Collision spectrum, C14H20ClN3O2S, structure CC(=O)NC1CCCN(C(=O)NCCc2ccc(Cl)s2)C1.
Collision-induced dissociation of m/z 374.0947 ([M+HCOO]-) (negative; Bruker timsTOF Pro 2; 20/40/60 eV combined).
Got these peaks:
   Product m/z             RA     assignment
      328.0885             96 C14H19ClN3O2S-
      292.1122             23   C14H18N3O2S-
      184.1092             24     C8H14N3O2-
      141.1037            100      C7H13N2O-
      139.0877             10      C7H11N2O-
